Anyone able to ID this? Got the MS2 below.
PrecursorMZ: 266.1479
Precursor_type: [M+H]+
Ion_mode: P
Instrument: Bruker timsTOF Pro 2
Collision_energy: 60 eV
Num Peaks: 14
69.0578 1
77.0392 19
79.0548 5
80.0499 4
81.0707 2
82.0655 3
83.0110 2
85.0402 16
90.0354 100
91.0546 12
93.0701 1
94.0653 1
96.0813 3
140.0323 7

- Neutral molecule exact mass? 265.1402
- Ion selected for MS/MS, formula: C11H19F3N3O+
- Fragment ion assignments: 140.0323 C4H5F3NO+, 91.0546 C7H7+, 85.0402 C3H5N2O+, 82.0655 C5H8N+, 80.0499 C5H6N+
- formula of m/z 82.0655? C5H8N+
- Which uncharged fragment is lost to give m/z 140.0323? C7H14N2
- Formula: C11H18F3N3O
- In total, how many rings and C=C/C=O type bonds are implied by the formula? 3
- Please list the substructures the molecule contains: primary amine; urea; pyrrolidine; trifluoromethyl
- What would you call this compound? 8-amino-N-methyl-N-(2,2,2-trifluoroethyl)-6-azaspiro[3.4]octane-6-carboxamide
- Tentative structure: CN(CC(F)(F)F)C(=O)N1CC(N)C2(CCC2)C1
